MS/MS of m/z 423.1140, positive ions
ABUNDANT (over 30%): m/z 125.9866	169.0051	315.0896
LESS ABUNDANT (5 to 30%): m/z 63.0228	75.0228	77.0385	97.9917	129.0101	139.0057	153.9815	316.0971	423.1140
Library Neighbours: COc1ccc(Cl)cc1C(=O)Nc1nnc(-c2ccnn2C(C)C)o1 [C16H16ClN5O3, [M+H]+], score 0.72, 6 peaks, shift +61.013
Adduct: [M+H]+
Neutral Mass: 422.1067
Candidate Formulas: C20H23ClN2O4S (0.0 ppm), C16H24FN2O6PS (-2.2 ppm), C17H21ClF2N2O6 (+2.6 ppm), C19H20F2N4OS2 (+4.9 ppm); 124 CHNOPSFCl formulas within 5 ppm
Formula: C20H23ClN2O4S
Smiles: CCCS(=O)(=O)N1CCCc2cc(NC(=O)c3cc(Cl)ccc3OC)ccc21
Instrument: Orbitrap ID-X, MSn scans merged into one pseudo-MS2
Collision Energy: stepped or merged NCE 20/30/40/60
